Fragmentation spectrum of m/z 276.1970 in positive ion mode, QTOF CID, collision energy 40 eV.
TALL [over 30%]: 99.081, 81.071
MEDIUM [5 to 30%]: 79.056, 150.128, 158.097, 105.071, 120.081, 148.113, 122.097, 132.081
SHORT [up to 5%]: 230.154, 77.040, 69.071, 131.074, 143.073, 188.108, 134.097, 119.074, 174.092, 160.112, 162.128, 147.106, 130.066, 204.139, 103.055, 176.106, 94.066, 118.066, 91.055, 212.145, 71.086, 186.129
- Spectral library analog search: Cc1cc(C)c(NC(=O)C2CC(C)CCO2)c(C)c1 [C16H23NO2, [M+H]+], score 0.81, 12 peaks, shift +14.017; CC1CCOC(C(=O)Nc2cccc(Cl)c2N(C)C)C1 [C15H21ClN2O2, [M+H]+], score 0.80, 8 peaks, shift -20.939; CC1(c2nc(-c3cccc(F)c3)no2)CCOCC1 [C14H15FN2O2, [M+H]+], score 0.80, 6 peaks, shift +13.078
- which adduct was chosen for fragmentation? [M+H]+
- Which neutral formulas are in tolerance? C14H26FNO3 (+0.2 ppm), C17H25NO2 (+4.3 ppm), C12H23F2N5 (-8.8 ppm); 7 CHNOPSFCl formulas within 10 ppm
- Determine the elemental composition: C17H25NO2
- What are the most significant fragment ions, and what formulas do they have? 99.081 C6H11O+; 81.071 C6H9+; 79.056 C6H7+
- What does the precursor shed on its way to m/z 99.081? C11H15NO
- Functional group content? amide, benzene ring
- Report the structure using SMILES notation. CCc1cccc(CC)c1NC(=O)C1CC(C)CCO1
